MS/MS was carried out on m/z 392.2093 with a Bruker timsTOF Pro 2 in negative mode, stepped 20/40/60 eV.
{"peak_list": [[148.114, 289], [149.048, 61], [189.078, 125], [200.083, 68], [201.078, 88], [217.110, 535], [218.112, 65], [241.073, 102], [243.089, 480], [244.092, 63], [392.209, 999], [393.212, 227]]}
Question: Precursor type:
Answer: [M-H]-
Question: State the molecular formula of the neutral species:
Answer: C22H27N5O2
Question: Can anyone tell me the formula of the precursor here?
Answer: C22H26N5O2-
Question: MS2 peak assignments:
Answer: 243.089 C12H11N4O2-, 241.073 C12H9N4O2-, 217.110 C11H13N4O-, 201.078 C10H9N4O-, 200.083 C11H10N3O-, 189.078 C9H9N4O-, 148.114 C10H14N-
Question: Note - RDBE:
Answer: 12
Question: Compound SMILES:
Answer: CCc1cccc(CC)c1NC(=O)CCc1c(C)nc2c(C(N)=O)cnn2c1C
